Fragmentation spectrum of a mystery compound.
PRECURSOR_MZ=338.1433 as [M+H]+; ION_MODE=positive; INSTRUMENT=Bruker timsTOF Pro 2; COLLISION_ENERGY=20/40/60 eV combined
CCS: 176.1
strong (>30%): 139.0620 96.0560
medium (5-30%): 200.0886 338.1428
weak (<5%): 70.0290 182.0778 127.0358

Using [M+H]+, the arithmetic 338.1433 - 1.0073 gives 337.1360 Da for M.
Considering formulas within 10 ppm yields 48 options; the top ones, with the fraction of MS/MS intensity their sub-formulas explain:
C12H18F3N5O3 -0.4 ppm, 100%
C10H23N7O2S2 +1.7 ppm, 100%
C15H17F2N5O2 +2.9 ppm, 100%
C14H19N5O5 -7.7 ppm, 100%
C10H15F4N9 -7.8 ppm, 100%
Product-ion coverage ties C15H17F2N5O2 with C14H19N5O5; formula assigned as C15H17F2N5O2 (+2.9 ppm, RDBE 9).
Top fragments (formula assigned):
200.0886 C10H12F2NO+, loss of C5H6N4O
139.0620 C5H7N4O+, loss of C10H11F2NO
96.0560 C4H6N3+, loss of C11H12F2N2O2
Correct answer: Cn1ncnc1CNC(=O)N1CCOC(c2ccc(F)c(F)c2)C1 with formula C15H17F2N5O2
